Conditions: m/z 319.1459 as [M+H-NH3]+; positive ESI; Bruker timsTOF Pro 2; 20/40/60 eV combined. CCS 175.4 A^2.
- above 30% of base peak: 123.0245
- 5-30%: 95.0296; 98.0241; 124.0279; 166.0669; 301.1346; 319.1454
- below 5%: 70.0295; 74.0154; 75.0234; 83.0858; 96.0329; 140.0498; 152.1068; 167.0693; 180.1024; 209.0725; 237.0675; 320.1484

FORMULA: C17H22FN3O3
GROUPS: amide, benzene ring, aryl fluoride
SMILES: NC(=O)CC(NC(=O)c1ccccc1F)C(=O)NC1CCCCC1
NAME: N-cyclohexyl-2-[(2-fluorophenyl)formamido]butanediamide
